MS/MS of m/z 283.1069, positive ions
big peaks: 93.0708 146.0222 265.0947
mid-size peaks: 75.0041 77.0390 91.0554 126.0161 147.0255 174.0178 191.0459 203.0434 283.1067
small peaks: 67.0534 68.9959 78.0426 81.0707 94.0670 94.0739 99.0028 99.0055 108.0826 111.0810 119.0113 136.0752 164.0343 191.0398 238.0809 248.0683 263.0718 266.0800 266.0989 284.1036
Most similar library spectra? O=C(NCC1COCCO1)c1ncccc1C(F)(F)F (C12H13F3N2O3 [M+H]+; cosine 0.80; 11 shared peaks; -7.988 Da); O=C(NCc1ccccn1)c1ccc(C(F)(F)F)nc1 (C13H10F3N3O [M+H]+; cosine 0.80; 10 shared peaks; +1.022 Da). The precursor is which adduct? [M+H-NH3]+. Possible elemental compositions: C12H21F3NO2P (-0.1 ppm), C9H14FN9O2 (+2.4 ppm), C14H16F3N3O (+5.4 ppm), C14H22NO4P (-8.3 ppm), C15H22ClNO3 (-8.9 ppm); 31 CHNOPSFCl formulas within 10 ppm. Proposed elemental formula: C14H16F3N3O. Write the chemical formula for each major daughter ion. 265.0947 C14H12F3N2+, 203.0434 C8H6F3N2O+, 174.0178 C7H3F3NO+, 146.0222 C6H3F3N+, 77.0390 C6H5+. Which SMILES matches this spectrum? NC1CC(NC(=O)c2cc(C(F)(F)F)ccn2)C12CCC2. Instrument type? Bruker timsTOF Pro 2. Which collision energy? 20/40/60 eV combined. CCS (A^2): 158.4.
